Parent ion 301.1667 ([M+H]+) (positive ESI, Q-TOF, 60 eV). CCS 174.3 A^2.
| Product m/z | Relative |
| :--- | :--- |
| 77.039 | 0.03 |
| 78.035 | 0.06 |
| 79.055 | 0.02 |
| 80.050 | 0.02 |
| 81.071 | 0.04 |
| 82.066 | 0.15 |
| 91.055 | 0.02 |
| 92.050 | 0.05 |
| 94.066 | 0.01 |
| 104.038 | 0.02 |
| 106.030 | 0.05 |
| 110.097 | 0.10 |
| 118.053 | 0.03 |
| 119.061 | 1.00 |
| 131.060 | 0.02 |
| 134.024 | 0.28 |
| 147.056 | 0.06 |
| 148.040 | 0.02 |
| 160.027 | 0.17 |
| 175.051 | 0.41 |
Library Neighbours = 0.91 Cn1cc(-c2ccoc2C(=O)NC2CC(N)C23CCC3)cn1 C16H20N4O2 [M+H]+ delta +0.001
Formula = C16H20N4O2
Name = N-{5-azaspiro[3.4]octan-8-yl}-3-(1-methyl-1H-pyrazol-4-yl)furan-2-carboxamide
Smiles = Cn1cc(-c2ccoc2C(=O)NC2CCNC23CCC3)cn1
